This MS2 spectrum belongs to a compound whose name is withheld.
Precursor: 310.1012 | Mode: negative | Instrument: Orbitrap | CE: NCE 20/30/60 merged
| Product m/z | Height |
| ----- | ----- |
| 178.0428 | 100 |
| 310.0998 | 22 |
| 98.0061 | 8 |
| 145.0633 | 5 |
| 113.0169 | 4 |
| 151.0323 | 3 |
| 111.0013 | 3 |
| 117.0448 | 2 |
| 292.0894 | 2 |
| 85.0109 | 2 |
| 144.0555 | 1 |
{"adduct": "[M-H]-", "formula": "C17H17N3OS", "smiles": "Cc1sc(-c2ccn[nH]2)cc1NC(=O)CCc1ccccc1", "name": "N-[2-METHYL-5-(1H-PYRAZOL-5-YL)THIOPHEN-3-YL]-3-PHENYLPROPANAMIDE"}
